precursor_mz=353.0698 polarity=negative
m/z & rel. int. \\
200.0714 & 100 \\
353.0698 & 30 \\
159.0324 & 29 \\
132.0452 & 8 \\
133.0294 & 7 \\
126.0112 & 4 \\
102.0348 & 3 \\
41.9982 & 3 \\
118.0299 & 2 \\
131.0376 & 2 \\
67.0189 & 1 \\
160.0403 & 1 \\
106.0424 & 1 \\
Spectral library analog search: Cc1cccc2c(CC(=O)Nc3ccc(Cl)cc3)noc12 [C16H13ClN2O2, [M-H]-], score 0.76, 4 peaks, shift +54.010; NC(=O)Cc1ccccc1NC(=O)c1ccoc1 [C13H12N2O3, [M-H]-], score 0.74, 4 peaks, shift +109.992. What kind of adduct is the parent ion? [M-H]-. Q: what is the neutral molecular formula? C19H15ClN2O3. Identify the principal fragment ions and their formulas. 200.0714 C12H10NO2-, 132.0452 C8H6NO-, 126.0112 C6H5ClN-. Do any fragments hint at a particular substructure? 41.9982 = cyanate. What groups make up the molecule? amide, benzene ring, furan, aryl chloride. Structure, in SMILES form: O=C(Nc1cccc(Cl)c1)c1oc2ccccc2c1NC(=O)C1CC1. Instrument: Orbitrap ID-X, MSn scans merged into one pseudo-MS2. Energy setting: NCE 20/40/45/60 merged.
